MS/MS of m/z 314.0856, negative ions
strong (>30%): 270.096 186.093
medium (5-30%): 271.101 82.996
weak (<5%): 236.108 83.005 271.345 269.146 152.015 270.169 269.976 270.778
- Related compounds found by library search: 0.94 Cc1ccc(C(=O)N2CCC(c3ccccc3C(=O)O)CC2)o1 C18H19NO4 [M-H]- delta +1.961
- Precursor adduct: [M-H]-
- Give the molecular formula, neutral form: C17H17NO3S
- What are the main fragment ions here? 270.096 C16H16NOS-; 186.093 C12H12NO-; 82.996 C4H3S-
- Which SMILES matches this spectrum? c1ccc(C(=O)N2CCC(C(=O)O)(c3ccccc3)CC2)s1
- Instrument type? Bruker timsTOF Pro 2
- CE: 20/40/60 eV combined
- Collision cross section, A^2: 263.2
